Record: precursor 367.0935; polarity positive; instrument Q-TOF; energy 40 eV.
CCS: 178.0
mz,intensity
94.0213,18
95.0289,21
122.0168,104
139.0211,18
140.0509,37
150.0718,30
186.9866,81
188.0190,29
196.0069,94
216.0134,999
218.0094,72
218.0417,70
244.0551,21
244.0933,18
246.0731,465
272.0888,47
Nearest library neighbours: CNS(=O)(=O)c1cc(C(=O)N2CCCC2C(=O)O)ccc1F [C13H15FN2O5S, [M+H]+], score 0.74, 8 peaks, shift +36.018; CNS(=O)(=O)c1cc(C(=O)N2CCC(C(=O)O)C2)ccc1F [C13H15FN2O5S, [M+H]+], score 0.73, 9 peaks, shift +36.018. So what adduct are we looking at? [M+H]+. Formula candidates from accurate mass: C17H16F2N2O3S (+3.4 ppm), C20H12F6 (+5.2 ppm), C16H24ClFO2S2 (-7.7 ppm), C8H15F4N6O4P (+9.2 ppm); 148 CHNOPSFCl formulas within 10 ppm. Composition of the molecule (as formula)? C17H16F2N2O3S. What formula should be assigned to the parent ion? C17H17F2N2O3S+. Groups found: amide, sulfonamide, benzene ring, aryl fluoride. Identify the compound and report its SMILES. CNS(=O)(=O)c1cc(C(=O)N2CCCc3cc(F)ccc32)ccc1F. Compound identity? 2-fluoro-5-(6-fluoro-1,2,3,4-tetrahydroquinoline-1-carbonyl)-N-methylbenzene-1-sulfonamide.
